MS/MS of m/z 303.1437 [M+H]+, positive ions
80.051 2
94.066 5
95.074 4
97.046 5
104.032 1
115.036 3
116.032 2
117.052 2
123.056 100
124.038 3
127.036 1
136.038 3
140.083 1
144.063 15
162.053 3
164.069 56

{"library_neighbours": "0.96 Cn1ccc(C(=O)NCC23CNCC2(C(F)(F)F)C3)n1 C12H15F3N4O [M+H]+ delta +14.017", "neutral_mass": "302.1354", "formula": "C13H17F3N4O", "smiles": "CCc1cc(C(=O)NCC23CNCC2(C(F)(F)F)C3)n[nH]1", "name": "rac-5-ethyl-N-{[(1R,5S)-5-(trifluoromethyl)-3-azabicyclo[3.1.0]hexan-1-yl]methyl}-1H-pyrazole-3-carboxamide", "instrument": "Bruker timsTOF Pro 2", "collision_energy": "40 eV", "ccs": "165.9"}
